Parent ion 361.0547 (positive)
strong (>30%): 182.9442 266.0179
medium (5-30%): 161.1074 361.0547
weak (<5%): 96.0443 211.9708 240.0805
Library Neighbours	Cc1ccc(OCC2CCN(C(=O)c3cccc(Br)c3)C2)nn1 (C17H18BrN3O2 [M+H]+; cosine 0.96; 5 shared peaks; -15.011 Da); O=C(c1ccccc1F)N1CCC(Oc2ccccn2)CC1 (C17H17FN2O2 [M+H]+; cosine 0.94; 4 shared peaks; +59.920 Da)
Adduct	[M+H]+
Formula	C17H17BrN2O2
Smiles	O=C(c1ccccc1Br)N1CCC(COc2ccccn2)C1
Instrument	Orbitrap ID-X
Collision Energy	NCE 30%
